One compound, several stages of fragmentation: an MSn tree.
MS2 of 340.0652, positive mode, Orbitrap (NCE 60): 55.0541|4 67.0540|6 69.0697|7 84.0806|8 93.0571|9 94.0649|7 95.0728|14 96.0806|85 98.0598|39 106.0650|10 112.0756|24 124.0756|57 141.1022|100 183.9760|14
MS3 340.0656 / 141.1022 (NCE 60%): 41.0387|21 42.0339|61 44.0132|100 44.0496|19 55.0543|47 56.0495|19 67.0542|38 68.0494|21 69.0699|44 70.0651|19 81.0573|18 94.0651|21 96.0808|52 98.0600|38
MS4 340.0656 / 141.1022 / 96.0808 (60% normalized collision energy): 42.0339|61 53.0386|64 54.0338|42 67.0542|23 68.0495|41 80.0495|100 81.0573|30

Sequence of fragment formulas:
C14H19BrN3O2+, minus C7H6BrNO gives C7H13N2O+, minus CH3NO gives C6H10N+
Ionization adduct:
[M+H]+
Assigned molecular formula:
C14H18BrN3O2
Inferred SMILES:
NC(=O)C1CCN(CC(=O)Nc2ccc(Br)cc2)CC1
